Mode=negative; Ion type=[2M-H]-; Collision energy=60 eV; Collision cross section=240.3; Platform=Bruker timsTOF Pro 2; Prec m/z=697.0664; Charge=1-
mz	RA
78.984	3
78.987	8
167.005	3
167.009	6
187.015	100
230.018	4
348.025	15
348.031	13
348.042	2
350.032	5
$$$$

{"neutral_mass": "349.0366", "formula": "C12H13F2N3O3S2", "precursor_ion": "C24H25F4N6O6S4-", "rdbe": "7", "smiles": "O=C(NC1CCS(=O)(=O)C1)c1cc2c(C(F)F)nn(C)c2s1"}
